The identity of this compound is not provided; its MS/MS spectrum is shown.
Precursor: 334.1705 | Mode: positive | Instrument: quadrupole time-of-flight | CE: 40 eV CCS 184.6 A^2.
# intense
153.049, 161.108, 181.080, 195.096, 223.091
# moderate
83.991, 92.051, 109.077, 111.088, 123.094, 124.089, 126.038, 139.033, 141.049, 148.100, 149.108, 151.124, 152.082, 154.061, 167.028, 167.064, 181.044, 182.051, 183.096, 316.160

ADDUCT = [M+H]+
PRECURSOR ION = C16H24N5OS+
FORMULA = C16H23N5OS
GROUPS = amide; thioether; imidazole; pyrazole
SMILES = c1nc(SCC(=O)Nc2c(C)n[nH]c2C)n(C2CC2)c1C(C)C
